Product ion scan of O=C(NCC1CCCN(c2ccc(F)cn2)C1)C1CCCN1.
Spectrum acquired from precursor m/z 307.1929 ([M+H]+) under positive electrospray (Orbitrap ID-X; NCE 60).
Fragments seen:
big peaks, >30%: 70.0648 139.0663
mid-size peaks, 5-30%: 193.1135
small peaks, <5%: 125.0507
